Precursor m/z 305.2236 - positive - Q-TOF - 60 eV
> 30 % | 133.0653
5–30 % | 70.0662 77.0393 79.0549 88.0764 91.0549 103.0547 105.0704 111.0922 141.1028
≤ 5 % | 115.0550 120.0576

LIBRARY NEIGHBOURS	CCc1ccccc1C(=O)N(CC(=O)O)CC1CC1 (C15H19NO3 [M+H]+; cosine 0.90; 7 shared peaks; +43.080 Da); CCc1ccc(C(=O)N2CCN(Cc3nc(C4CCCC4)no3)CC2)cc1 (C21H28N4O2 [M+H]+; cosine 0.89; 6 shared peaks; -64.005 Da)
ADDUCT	[M+H]+
NEUTRAL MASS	304.2151
FORMULA	C18H28N2O2
FRAGMENTS	133.0653 C9H9O+; 105.0704 C8H9+; 79.0549 C6H7+
DIAGNOSTIC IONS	91.0549 = benzyl/tropylium, 77.0393 = phenyl
SMILES	CC1CN(CCCc2ccc3c(c2)CCO3)CCN1CCO
